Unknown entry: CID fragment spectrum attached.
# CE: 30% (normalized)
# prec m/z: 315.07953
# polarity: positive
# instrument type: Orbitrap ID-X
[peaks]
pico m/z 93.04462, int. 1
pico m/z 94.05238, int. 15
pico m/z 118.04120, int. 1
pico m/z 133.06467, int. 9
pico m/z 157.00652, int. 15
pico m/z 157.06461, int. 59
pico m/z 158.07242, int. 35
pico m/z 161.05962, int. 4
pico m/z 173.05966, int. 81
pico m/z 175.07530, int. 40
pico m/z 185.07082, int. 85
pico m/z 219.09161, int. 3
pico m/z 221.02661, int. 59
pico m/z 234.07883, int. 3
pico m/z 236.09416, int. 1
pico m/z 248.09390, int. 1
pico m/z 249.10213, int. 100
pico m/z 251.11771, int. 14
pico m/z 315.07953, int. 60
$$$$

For [M+H]+ the neutral molecule weighs 315.07953 - 1.0073 = 314.0723.
With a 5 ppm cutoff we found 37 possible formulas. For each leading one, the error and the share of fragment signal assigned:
C16H14N2O3S -0.8 ppm, 100%
C8H16ClFN6O2S -1.7 ppm, 99%
C9H17ClFN4O3P +3.7 ppm, 64%
C9H11FN8O2S +4.1 ppm, 66%
C13H15FN2O4S -4.5 ppm, 77%
Tie-break: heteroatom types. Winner C16H14N2O3S (-0.8 ppm, RDBE 11); runner-up C8H16ClFN6O2S needs more element kinds.
Consistent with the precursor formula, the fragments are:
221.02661 C11H9O3S+, loss of C5H6N2
158.07242 C11H10O+, loss of C5H5N2O2S
157.06461 C11H9O+, loss of C5H6N2O2S
157.00652 C5H5N2O2S+, loss of C11H10O
94.05238 C5H6N2+, loss of C11H9O3S
Substructure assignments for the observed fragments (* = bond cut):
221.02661 *S(=O)(=O)c1ccc2cc(OC)ccc2c1
158.07242 *c1ccc2cc(OC)ccc2c1
157.06461 *c1ccc2cc(OC)ccc2c1
157.00652 *S(=O)(=O)Nc1ccccn1
Verdict: COc1ccc2cc(S(=O)(=O)Nc3ccccn3)ccc2c1 (formula C16H14N2O3S).
